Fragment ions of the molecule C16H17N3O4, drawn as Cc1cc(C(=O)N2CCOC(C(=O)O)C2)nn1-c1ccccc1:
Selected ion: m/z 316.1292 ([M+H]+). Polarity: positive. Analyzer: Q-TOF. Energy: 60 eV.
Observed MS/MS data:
big peaks (over 30%): 142.0533 [C9H6N2+] / 185.0721 [C11H9N2O+]. mid-size peaks (5 to 30%): 116.0501 / 89.0391 / 130.0659 / 115.0425 / 156.0687 [C10H8N2+] / 103.0547.
